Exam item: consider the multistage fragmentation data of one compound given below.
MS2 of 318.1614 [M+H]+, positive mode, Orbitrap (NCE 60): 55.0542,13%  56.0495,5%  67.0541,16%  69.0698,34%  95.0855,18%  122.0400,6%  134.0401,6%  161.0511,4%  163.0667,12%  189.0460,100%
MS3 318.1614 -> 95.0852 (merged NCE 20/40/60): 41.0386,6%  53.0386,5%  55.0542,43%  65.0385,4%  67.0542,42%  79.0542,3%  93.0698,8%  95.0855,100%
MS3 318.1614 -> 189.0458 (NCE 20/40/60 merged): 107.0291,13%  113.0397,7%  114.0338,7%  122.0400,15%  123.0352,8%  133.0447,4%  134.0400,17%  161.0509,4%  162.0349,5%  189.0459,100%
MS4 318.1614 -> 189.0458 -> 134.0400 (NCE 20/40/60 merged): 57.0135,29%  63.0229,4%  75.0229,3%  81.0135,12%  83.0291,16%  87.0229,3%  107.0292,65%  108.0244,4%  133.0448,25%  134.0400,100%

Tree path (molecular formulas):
C17H21FN3O2+ -(C10H10FN3O2)-> C7H11+
C17H21FN3O2+ -(C7H15NO)-> C10H6FN2O+ -(C2HNO)-> C8H5FN+
- Anyone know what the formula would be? C17H20FN3O2
- Can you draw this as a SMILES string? CC1(C)CC(NC(=O)c2cnn(-c3ccccc3F)c2)CCO1
